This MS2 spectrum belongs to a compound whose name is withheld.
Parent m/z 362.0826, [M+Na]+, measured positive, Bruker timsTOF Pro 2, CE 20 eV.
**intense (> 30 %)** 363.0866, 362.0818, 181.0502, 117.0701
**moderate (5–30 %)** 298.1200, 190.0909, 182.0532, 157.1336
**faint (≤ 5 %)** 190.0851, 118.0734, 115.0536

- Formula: C19H17NO3S
- Putative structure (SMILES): O=S(=O)(CC=Cc1ccccc1)Cc1coc(-c2ccccc2)n1
